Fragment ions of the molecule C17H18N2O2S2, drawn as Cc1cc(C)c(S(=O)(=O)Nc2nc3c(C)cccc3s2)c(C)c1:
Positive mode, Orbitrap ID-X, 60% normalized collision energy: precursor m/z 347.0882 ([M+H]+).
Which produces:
|Peak m/z|Relative intensity|assignment|
|:-:|:-:|:-:|
|79.054|32||
|91.054|333||
|93.070|28||
|103.054|41|C8H7+|
|104.049|27||
|104.062|37|C8H8+|
|105.057|75||
|117.070|102|C9H9+|
|119.085|1000|C9H11+|
|131.060|21||
|136.021|40|C7H6NS+|
|137.029|69|C7H7NS+|
|137.096|35||
|147.091|27||
|163.032|148|C8H7N2S+|
|164.040|430|C8H8N2S+|
